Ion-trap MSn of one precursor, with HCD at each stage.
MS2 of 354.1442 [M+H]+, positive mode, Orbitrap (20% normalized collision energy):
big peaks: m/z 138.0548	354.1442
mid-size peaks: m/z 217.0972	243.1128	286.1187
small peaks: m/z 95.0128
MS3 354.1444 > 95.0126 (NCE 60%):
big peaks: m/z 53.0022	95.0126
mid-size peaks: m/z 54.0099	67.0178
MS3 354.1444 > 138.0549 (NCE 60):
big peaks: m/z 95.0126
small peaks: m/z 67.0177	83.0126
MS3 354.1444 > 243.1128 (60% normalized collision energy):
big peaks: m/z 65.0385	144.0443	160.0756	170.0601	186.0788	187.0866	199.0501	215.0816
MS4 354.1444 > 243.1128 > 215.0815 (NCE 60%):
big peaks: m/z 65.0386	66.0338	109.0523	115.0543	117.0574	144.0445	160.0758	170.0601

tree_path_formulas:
C19H20N3O4+ -(C14H17N3O2)-> C5H3O2+
C19H20N3O4+ -(C12H12N2O2)-> C7H8NO2+
C19H20N3O4+ -(C5H5NO2)-> C14H15N2O2+ -(C2H4)-> C12H11N2O2+
So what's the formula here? C19H19N3O4
Annotation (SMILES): n1(CCNC(=O)c2ccco2)nc(-c2ccc(OCC)cc2)ccc1=O
